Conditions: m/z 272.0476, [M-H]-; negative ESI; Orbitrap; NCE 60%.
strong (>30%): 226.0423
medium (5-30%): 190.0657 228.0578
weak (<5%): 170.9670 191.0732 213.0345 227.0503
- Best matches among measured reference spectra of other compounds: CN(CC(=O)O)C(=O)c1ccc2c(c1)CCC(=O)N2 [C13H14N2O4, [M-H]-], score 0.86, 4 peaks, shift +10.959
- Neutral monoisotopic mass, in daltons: 273.0557
- Candidate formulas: C9H12F4NO2P (+2.6 ppm), C8H9ClFN7O (+2.8 ppm), C15H12ClNO2 (-2.9 ppm), C7H14Cl2FN5O (-3.9 ppm), C8H8F5N3O2 (+4.4 ppm); 18 CHNOPSFCl formulas within 5 ppm
- Neutral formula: C15H12ClNO2
- Give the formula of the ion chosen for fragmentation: C15H11ClNO2-
- Which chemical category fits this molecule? Organoheterocyclic compounds > Indoles and derivatives > Carbazoles
- What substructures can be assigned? carboxylic acid, benzene ring, indole, aryl chloride
- Can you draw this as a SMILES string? CC(C(=O)O)c1ccc2c(c1)[nH]c1ccc(Cl)cc12
- Compound: carprofen
